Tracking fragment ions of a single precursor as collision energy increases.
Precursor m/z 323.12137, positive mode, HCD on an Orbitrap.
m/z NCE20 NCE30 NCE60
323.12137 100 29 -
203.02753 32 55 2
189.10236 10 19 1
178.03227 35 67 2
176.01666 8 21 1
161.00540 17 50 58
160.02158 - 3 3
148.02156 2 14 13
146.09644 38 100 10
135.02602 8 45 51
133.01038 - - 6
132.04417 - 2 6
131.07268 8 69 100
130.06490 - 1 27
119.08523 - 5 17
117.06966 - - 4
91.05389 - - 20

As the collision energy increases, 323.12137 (C19H19N2OS+) gives way to 131.07268 (C9H9N+) as the dominant ion.
Q: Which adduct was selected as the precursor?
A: [M+H]+
Q: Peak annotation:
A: 203.02753 C10H7N2OS+, 189.10236 C11H13N2O+, 178.03227 C9H8NOS+, 176.01666 C9H6NOS+, 161.00540 C9H5OS+, 148.02156 C8H6NS+, 146.09644 C10H12N+, 135.02602 C8H7S+
Q: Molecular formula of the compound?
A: C19H18N2OS
Q: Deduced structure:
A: Cc1cc(C)cc(C)c1C=NNC(=O)c1csc2ccccc12
